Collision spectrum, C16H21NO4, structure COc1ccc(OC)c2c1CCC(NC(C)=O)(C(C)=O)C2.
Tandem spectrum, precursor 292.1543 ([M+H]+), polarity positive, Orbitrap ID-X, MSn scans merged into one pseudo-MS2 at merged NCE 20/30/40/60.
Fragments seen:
103.054 49
115.054 76
131.049 46
158.073 49
174.068 100
189.091 90
191.107 63
250.144 36
